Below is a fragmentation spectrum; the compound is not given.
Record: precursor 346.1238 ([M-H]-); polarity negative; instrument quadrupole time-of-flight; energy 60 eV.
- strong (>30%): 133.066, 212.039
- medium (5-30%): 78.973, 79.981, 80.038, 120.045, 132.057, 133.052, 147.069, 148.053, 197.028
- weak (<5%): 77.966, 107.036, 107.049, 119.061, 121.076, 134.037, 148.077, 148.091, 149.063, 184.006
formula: C17H21N3O3S
smiles: C(NS(=O)(=O)c1ccc2c(c1)CC(C)O2)C1CCn2ccnc2C1
